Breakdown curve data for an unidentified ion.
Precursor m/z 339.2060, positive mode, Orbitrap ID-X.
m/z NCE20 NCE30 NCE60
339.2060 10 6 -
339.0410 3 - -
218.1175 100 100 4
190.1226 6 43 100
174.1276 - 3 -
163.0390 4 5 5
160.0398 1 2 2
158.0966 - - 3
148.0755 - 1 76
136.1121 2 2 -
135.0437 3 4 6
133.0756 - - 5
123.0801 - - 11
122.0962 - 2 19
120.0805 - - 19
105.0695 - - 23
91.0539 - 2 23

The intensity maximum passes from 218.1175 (C13H16NO2+) at low energy to 190.1226 (C12H16NO+) at high energy.
Name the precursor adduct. [M+H]+
Determine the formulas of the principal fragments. 218.1175 C13H16NO2+, 190.1226 C12H16NO+, 148.0755 C9H10NO+, 122.0962 C8H12N+, 120.0805 C8H10N+, 105.0695 C8H9+, 91.0539 C7H7+
Based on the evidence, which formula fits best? C21H26N2O2
In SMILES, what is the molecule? Cc1cccc(NC(=O)CCCC(=O)Nc2cccc(C)c2C)c1C
